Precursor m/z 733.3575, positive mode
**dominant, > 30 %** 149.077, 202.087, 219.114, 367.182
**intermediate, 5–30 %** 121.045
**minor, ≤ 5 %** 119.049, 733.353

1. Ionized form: [2M+H]+
2. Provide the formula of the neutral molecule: C22H23FN2O2
3. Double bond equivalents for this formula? 12
4. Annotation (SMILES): O=C(NC1(c2ccc(F)cc2)CCC1)c1cccc(CN2CCCC2=O)c1
5. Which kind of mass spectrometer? Bruker timsTOF Pro 2
6. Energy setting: 20/40/60 eV combined
7. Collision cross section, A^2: 252.1
